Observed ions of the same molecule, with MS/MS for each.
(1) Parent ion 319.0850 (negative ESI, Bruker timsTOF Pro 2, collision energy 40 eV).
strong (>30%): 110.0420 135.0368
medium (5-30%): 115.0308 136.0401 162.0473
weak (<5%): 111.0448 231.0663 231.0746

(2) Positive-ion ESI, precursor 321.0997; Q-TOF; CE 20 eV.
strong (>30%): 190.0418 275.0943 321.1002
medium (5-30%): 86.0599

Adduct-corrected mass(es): 320.0923 from 319.0850 as [M-H]-, 320.0924 from 321.0997 as [M+H]+.
Give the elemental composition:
C14H13FN4O4
Key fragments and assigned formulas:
from the [M+H]+ precursor, 275.0943 C13H12FN4O2+; 190.0418 C9H5FN3O+; 86.0599 C4H8NO+
Report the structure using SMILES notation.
O=C(O)C1CN(C(=O)c2cnn(-c3ccc(F)cc3)n2)CCO1
